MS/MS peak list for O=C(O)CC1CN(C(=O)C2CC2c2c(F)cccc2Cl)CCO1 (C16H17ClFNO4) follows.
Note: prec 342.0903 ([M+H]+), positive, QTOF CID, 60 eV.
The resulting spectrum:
86.060(56) | 133.045(637) | 134.053(1000) | 143.006(401) | 162.048(112) | 169.022(37)
CCS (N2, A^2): 172.1
